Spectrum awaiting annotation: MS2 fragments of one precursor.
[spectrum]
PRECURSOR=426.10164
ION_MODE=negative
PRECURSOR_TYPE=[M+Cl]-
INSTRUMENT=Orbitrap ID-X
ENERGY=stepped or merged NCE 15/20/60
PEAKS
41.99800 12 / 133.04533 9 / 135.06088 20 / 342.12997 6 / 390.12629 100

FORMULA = C22H18FN3O3
SMILES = NC(=O)c1cccc(Oc2ccc(NC(=O)C3CC3c3ccc(F)cc3)cn2)c1
